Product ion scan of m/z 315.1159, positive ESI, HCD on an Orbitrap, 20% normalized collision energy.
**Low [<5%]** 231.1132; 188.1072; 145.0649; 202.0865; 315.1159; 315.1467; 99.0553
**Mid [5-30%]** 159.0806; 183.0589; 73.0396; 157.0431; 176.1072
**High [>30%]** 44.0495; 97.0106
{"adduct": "[M+H]+", "neutral_mass": "314.1089", "precursor_ion": "C17H19N2O2S+", "formula": "C17H18N2O2S", "rdbe": "10", "groups": "urea; benzene ring; furan; thiophene", "smiles": "CC(Cc1cc2ccccc2o1)NC(=O)NCc1cccs1"}
